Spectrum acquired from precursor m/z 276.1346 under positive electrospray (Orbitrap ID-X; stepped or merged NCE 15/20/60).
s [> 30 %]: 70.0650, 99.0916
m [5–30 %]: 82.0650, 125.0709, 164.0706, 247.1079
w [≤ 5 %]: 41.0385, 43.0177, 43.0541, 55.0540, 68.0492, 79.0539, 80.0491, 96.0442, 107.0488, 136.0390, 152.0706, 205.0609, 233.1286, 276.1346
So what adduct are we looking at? [M+H]+
Which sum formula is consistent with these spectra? C14H17N3O3
Output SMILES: O=C(Nc1cccc2c1OCCO2)NC1C2CNCC21
